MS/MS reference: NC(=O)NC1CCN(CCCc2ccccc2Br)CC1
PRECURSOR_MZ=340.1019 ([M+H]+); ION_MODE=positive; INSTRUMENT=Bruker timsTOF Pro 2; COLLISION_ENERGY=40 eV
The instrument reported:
abundant [> 30 %]: 98.0966 [C6H12N+] 280.0692 [C14H19BrN+] | less abundant [5–30 %]: 70.0654 [C4H8N+] 96.0809 [C6H10N+] 111.1044 [C7H13N+] 168.9650 [C7H6Br+] 323.0757 [C15H20BrN2O+] | low abundance [≤ 5 %]: 84.0808 [C5H10N+] 110.0962 [C7H12N+] 127.0870 [C6H11N2O+]
Ion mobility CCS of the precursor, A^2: 170.4
